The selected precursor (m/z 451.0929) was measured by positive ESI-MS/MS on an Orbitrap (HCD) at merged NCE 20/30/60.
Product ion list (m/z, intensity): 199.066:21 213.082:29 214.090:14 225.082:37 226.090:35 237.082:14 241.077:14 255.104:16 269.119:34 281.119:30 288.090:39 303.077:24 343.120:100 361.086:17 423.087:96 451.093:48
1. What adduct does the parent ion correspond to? [M+H]+
2. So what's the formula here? C17H16FN6O6P
3. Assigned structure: c1c(N2CC(COP(=O)(O)O)OC2=O)ccc(-c2ccc(-c3nnn(C)n3)nc2)c1F
4. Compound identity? Tedizolid phosphate
